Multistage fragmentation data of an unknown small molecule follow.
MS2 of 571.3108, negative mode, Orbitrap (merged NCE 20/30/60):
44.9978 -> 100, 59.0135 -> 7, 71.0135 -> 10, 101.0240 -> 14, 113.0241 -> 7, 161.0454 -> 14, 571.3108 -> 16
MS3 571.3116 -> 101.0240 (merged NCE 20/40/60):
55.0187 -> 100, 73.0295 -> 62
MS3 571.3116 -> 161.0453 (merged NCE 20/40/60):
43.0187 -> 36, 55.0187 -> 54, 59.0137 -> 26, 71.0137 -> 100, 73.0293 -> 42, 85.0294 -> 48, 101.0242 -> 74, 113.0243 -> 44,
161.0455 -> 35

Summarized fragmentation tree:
C29H47O11- -(C25H42O8)-> C4H5O3-
C29H47O11- -(C23H38O6)-> C6H9O5-
1. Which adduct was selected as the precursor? [M+HCOO]-
2. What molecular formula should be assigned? C28H46O9
3. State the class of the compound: Lipids and lipid-like molecules > Prenol lipids > Terpene glycosides
4. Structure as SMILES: C1(C)(C)C(O)CCC2(C)C3CCC(C)(C(COC4OC(CO)C(O)C(O)C4O)OC(C)=O)C=C3CCC12
